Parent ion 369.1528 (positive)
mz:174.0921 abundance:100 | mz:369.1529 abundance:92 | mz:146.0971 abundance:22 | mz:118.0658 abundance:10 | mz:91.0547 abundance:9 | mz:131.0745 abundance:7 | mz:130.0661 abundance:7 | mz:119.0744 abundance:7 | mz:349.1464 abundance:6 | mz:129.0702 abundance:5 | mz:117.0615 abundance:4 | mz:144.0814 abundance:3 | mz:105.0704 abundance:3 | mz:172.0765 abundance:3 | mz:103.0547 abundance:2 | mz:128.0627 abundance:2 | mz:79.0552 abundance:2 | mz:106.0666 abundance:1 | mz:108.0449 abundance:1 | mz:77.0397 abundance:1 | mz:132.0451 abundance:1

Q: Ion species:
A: [M+H]+
Q: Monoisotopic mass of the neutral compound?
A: 368.1449
Q: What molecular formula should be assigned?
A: C20H18F2N4O
Q: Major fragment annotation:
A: 349.1464 C20H18FN4O+; 174.0921 C11H12NO+; 129.0702 C10H9+; 91.0547 C7H7+
Q: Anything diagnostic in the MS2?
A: 91.0547 = benzyl/tropylium
Q: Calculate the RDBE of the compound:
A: 13
Q: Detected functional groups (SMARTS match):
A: lactam; benzene ring; pyrimidine
Q: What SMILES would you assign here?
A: O=C1CCCN1c1cccc(CNc2nc(C(F)F)nc3ccccc23)c1
Q: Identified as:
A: 1-[3-({[2-(difluoromethyl)quinazolin-4-yl]amino}methyl)phenyl]pyrrolidin-2-one
Q: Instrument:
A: Bruker timsTOF Pro 2
Q: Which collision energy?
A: stepped 20/40/60 eV
Q: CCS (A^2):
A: 183.2
